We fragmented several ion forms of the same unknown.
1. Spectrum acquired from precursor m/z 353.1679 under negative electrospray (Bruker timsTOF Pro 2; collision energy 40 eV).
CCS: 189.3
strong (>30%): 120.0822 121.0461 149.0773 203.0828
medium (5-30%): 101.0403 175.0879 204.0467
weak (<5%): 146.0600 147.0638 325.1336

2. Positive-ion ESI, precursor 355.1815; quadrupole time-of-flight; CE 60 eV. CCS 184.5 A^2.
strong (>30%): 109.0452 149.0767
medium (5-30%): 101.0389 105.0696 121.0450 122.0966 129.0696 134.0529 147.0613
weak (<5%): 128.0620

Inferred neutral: 354.1752 from 353.1679 as [M-H]-; 354.1742 from 355.1815 as [M+H]+
Composition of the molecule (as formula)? C21H23FN2O2
What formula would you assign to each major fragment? from the [M+H]+ precursor, 149.0767 C10H10F+; 134.0529 C9H7F+; 129.0696 C10H9+; 121.0450 C8H6F+; 109.0452 C7H6F+
Can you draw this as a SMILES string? Cc1cccc(C)c1NC(=O)CNC(=O)C1(c2cccc(F)c2)CCC1
